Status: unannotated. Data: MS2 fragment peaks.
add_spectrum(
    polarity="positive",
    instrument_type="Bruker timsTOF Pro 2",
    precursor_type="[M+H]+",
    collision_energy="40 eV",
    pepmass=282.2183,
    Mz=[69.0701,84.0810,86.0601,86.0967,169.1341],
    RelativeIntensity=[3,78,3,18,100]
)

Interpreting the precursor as [M+H]+ gives M = 282.2183 - 1.0073, i.e. 281.2110 Da.
Exam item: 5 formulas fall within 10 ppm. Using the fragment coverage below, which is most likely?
C8H27N9S 0.0 ppm, 51%
C12H28FN3O3 -1.6 ppm, 9%
C15H27N3O2 +2.5 ppm, 100%
C10H28ClN7 +5.5 ppm, 9%
C8H24FN9O +8.0 ppm, 51%
Of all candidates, C15H27N3O2 explains the product ions best (+2.5 ppm, RDBE 4).
My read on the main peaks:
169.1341 C9H17N2O+, loss of C6H11NO
86.0967 C5H12N+, loss of C10H16N2O2; leucine/isoleucine immonium
84.0810 C5H10N+, loss of C10H18N2O2; tetrahydropyridinium (piperidine type)
69.0701 C5H9+, loss of C10H19N3O2
Hit: 1-{1-[(2S,3S)-2-amino-3-methylpentanoyl]piperidin-3-yl}pyrrolidin-2-one, C15H27N3O2, CCC(C)C(N)C(=O)N1CCCC(N2CCCC2=O)C1
